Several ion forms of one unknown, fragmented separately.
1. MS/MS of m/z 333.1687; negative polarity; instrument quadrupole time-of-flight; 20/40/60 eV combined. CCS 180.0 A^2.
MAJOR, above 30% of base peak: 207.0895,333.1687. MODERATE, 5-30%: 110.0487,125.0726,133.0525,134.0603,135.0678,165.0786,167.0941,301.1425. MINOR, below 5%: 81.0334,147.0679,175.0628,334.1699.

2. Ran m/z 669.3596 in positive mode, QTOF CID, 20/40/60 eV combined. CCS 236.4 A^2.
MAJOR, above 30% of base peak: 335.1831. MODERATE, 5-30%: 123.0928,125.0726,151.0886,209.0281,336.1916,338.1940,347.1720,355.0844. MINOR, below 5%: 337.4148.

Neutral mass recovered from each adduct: 334.1760 from 333.1687 as [M-H]-; 334.1762 from 669.3596 as [2M+H]+.
{"formula": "C15H22N6O3", "fragments": "from the [M-H]- precursor, 207.0895 C9H11N4O2-, 167.0941 C7H11N4O-, 165.0786 C7H9N4O-, 133.0525 C6H5N4-, 125.0726 C6H9N2O-", "smiles": "COC1CC(c2ncn[nH]2)N(C(=O)COc2c(C)nn(C)c2C)C1"}
